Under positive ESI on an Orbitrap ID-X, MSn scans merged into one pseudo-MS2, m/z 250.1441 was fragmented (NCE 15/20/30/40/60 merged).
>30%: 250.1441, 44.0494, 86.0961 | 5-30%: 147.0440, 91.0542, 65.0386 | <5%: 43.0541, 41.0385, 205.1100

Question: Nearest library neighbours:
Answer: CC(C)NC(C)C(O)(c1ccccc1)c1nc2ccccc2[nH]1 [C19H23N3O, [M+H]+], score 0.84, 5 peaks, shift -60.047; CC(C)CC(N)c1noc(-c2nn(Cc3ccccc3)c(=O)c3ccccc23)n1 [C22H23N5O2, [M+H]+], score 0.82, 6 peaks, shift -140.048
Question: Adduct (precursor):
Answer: [M+H]+
Question: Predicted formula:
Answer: C14H19NO3
Question: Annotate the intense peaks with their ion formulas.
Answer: 147.0440 C9H7O2+, 86.0961 C5H12N+, 44.0494 C2H6N+
Question: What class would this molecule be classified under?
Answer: 1-benzopyrans
Question: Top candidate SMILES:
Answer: c1cc2c(cc1O)C1OCCN(CCC)C1CO2
